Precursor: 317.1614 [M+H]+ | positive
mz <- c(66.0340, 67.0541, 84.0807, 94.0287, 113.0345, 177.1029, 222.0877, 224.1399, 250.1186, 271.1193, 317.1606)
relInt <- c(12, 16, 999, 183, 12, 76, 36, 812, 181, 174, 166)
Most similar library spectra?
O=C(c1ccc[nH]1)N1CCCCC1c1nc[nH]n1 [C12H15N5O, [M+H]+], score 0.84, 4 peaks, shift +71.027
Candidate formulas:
C16H20N4O3 (+1.8 ppm), C14H25N2O4P (-3.4 ppm), C16H20F4N2 (-6.8 ppm), C11H26FN2O5P (-7.0 ppm); 36 CHNOPSFCl formulas within 10 ppm
Provide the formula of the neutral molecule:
C16H20N4O3
What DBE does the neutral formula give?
9
Which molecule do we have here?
ethyl 1-[1-(1H-pyrrole-2-carbonyl)piperidin-3-yl]-1H-pyrazole-4-carboxylate
In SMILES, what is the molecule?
CCOC(=O)c1cnn(C2CCCN(C(=O)c3ccc[nH]3)C2)c1
Instrument:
Bruker timsTOF Pro 2
Collision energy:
20/40/60 eV combined
CCS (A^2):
176.7
